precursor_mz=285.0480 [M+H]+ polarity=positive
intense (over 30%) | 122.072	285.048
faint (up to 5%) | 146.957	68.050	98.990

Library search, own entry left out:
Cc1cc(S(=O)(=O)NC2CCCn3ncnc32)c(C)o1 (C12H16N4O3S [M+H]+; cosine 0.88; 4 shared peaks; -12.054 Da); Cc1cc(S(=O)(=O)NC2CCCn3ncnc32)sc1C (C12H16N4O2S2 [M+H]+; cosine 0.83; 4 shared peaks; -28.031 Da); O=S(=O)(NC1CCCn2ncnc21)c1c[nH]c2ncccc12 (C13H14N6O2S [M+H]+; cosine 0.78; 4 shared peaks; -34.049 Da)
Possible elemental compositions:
C10H4N8O3 (+0.3 ppm), C10H12N4O2S2 (+2.0 ppm), C8H9N6O4P (-5.5 ppm), C11H12ClF3O3 (-7.0 ppm), C11H13N2O3PS (+8.0 ppm); 52 CHNOPSFCl formulas within 10 ppm
Q: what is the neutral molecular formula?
C10H12N4O2S2
Inferred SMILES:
S(=O)(=O)(NC1CCCn2ncnc21)c1cccs1
Instrument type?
Bruker timsTOF Pro 2
Energy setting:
20/40/60 eV combined
CCS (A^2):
157.1
